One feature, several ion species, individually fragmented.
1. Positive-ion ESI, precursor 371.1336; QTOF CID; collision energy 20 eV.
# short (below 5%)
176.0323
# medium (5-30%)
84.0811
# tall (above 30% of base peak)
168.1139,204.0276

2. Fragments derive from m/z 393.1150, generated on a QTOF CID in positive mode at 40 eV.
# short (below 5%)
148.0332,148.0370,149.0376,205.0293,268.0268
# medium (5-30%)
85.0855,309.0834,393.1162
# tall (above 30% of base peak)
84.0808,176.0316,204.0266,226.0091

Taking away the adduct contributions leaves 370.1263 from 371.1336 as [M+H]+, 370.1258 from 393.1150 as [M+Na]+.
Molecular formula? C16H17F3N4O3. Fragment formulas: from the [M+Na]+ precursor, 226.0091 C8H4F3NNaO2+, 204.0266 C8H5F3NO2+, 176.0316 C7H5F3NO+, 84.0808 C5H10N+. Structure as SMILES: Cc1nc(C2CCCCN2C(=O)Cn2cccc(C(F)(F)F)c2=O)no1.
